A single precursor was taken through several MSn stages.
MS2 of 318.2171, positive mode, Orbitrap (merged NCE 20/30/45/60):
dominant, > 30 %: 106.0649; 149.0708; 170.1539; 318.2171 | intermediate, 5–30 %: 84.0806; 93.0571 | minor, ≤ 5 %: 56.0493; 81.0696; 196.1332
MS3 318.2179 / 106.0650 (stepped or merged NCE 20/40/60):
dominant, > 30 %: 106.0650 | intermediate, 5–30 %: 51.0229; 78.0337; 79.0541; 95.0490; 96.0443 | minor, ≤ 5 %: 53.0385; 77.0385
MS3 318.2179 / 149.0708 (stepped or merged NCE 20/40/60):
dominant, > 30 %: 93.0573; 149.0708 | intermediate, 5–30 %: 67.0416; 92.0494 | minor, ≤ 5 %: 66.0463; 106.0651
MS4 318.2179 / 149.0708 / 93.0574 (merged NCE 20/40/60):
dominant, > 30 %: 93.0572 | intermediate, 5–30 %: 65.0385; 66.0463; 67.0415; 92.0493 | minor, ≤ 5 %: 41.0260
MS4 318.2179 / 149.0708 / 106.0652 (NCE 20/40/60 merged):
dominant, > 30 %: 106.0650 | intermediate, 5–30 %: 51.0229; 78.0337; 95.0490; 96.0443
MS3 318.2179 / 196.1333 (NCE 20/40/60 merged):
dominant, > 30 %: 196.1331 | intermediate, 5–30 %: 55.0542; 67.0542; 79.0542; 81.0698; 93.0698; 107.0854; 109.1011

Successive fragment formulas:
C18H28N3O2+, minus C11H20N2O2 gives C7H8N+
C18H28N3O2+, minus C10H19NO gives C8H9N2O+, minus C2H2NO gives C6H7N+
C18H28N3O2+, minus C10H19NO gives C8H9N2O+, minus CHNO gives C7H8N+
C18H28N3O2+, minus C7H10N2 gives C11H18NO2+
1. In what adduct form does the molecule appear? [M+H]+
2. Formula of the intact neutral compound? C18H27N3O2
3. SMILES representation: O=C(NCCc1cccnc1)N1CCC(C2CCOCC2)CC1
